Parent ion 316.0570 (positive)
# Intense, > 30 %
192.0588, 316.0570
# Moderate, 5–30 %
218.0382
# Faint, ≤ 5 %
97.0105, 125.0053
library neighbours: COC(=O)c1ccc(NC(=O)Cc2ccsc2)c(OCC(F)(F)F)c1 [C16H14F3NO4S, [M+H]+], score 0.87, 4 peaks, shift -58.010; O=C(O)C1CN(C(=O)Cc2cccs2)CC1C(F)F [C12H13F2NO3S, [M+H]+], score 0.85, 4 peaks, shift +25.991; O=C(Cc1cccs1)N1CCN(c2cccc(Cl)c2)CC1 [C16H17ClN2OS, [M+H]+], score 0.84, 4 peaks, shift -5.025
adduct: [M+H]+
neutral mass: 315.0500
formula: C15H13N3OS2
fragments: 218.0382 C10H8N3OS+; 192.0588 C9H10N3S+; 125.0053 C6H5OS+
smiles: O=C(Cc1cccs1)Nc1nnc(Cc2ccccc2)s1
instrument: Orbitrap ID-X
collision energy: NCE 20%
